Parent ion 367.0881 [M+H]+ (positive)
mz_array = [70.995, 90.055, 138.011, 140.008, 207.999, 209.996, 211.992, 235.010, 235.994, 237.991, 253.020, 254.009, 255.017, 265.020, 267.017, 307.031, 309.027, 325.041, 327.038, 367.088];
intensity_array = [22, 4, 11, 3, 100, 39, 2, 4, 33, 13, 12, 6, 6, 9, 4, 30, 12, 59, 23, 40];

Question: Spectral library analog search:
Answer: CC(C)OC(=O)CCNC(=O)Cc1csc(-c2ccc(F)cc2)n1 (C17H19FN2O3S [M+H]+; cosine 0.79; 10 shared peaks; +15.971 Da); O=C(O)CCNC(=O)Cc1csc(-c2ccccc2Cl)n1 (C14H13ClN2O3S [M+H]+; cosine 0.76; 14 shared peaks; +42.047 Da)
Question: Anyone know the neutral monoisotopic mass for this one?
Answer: 366.0805
Question: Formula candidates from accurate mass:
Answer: C17H19ClN2O3S (+0.9 ppm), C11H14F3N6O3P (-2.4 ppm), C9H14F4N4O7 (+2.6 ppm), C12H15N8O2PS (+8.7 ppm), C12H17Cl2FN6O2 (+9.3 ppm); 153 CHNOPSFCl formulas within 10 ppm
Question: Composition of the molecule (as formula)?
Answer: C17H19ClN2O3S
Question: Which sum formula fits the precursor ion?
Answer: C17H20ClN2O3S+
Question: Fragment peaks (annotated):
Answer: 325.041 C14H14ClN2O3S+, 235.994 C11H7ClNOS+, 207.999 C10H7ClNS+
Question: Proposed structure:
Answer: CC(C)OC(=O)CCNC(=O)Cc1csc(-c2ccc(Cl)cc2)n1
Question: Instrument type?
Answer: Bruker timsTOF Pro 2
Question: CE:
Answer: 20/40/60 eV combined
Question: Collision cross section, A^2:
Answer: 193.4
